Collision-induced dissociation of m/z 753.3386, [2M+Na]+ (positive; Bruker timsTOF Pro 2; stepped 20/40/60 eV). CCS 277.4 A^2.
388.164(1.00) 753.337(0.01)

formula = C21H23N3O3
